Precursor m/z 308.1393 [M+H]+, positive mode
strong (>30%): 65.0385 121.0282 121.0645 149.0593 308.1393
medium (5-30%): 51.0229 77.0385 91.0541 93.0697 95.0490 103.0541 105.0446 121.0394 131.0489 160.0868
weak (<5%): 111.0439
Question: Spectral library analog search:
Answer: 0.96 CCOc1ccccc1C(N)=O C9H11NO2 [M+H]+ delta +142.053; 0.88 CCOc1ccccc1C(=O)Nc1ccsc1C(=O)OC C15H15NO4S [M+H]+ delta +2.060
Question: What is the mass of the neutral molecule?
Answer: 307.1321
Question: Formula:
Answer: C18H17N3O2
Question: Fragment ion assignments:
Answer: 149.0593 C9H9O2+, 131.0489 C9H7O+, 121.0645 C8H9O+, 121.0282 C7H5O2+, 103.0541 C8H7+, 95.0490 C6H7O+, 93.0697 C7H9+, 65.0385 C5H5+
Question: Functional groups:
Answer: amide; benzene ring; pyrazole
Question: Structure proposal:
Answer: CCOc1ccccc1C(=O)Nc1ccc(-c2ccn[nH]2)cc1
Question: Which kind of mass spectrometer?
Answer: Orbitrap ID-X, MSn scans merged into one pseudo-MS2
Question: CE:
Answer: NCE 20/30/40/60 merged
